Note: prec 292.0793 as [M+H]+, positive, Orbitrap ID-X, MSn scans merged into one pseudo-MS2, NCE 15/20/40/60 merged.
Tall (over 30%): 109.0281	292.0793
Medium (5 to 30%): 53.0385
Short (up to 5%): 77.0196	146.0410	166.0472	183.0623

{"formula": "C12H12F3NO4", "smiles": "Cc1ccc(C(=O)N2CCC(C(=O)O)(C(F)(F)F)C2)o1", "name": "1-(5-methylfuran-2-carbonyl)-3-(trifluoromethyl)pyrrolidine-3-carboxylic acid"}
